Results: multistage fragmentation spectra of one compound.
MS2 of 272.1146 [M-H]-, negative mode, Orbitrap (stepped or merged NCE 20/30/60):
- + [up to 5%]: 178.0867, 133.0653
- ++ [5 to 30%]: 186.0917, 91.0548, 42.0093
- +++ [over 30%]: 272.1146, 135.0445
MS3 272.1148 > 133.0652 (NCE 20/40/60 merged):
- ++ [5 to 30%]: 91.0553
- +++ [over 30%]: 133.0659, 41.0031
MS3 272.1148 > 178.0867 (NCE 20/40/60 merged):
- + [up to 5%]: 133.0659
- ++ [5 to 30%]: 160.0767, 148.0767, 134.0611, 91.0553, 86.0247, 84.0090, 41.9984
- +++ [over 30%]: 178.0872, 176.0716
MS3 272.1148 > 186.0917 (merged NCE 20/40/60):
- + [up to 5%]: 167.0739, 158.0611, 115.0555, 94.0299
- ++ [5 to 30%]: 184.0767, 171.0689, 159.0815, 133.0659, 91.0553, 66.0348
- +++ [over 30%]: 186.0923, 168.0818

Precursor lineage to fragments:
C13H14N5O2- -(C4H5N5O)-> C9H9O-
C13H14N5O2- -(C3H2N4)-> C10H12NO2-
C13H14N5O2- -(CH2N4O)-> C12H12NO-
{"formula": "C13H15N5O2", "smiles": "Cc1ccc(C(=O)N2CCOC(c3nn[nH]n3)C2)cc1"}
